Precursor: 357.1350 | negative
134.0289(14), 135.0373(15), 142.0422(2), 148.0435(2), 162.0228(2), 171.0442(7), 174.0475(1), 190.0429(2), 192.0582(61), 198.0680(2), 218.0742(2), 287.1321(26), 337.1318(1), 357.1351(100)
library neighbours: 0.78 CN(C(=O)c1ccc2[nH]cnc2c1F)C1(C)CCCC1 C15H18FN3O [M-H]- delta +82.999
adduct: [M-H]-
formula: C16H18F4N4O
precursor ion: C16H17F4N4O-
fragments: 287.1321 C15H16FN4O-; 192.0582 C9H7FN3O-; 134.0289 C7H3FN2-
smiles: CN(C(=O)c1ccc2[nH]cnc2c1F)C1CCN(CC(F)(F)F)CC1
instrument: Bruker timsTOF Pro 2
collision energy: 40 eV
ccs: 182.1
